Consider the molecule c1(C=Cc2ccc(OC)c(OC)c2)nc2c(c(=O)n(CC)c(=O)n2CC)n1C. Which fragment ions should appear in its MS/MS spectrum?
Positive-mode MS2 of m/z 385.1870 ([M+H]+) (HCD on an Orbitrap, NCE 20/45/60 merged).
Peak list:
42.034(0.052) | 56.049(0.058) | 69.045(0.164) | 97.076(0.326) | 175.076(0.066) | 190.086(0.170) | 242.092(0.053) | 258.123(0.043) | 270.087(0.112) | 270.124(0.109) | 286.118(0.106) | 286.155(0.065) | 298.119(0.092) | 313.093(0.044) | 314.150(0.278) | 329.125(0.062) <C16H17N4O4+> | 341.124(0.052) <C17H17N4O4+> | 357.155(0.140) <C18H21N4O4+> | 369.155(0.072) <C19H21N4O4+> | 385.187(1.000) <C20H25N4O4+>
